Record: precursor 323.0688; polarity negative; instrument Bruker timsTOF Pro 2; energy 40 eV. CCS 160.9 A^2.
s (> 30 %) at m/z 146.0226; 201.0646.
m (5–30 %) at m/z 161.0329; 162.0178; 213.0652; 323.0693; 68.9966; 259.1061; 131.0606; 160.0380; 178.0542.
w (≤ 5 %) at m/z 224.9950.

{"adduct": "[M-H]-", "formula": "C12H15F3N2O3S", "smiles": "CC1(NS(=O)(=O)c2cccnc2C(F)(F)F)CCOCC1"}
